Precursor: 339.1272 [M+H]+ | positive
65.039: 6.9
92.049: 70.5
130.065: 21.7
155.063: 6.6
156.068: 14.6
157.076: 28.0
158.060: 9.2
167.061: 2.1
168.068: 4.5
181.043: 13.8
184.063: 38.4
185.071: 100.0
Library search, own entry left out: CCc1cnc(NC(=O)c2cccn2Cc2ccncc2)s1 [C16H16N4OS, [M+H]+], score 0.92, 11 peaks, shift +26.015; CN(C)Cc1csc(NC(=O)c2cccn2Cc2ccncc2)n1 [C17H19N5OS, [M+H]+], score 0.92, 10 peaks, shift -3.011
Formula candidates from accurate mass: C8H22ClF2N6O2P (+0.2 ppm), C18H18N4OS (-0.6 ppm), C19H19N2O2P (+4.5 ppm), C11H20F5N2O2P (+4.9 ppm); 36 CHNOPSFCl formulas within 5 ppm
Elemental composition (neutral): C18H18N4OS
Any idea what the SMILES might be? O=C(Nc1nc2c(s1)CCCC2)c1cccn1Cc1ccncc1
Instrument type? Orbitrap ID-X
Collision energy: NCE 60
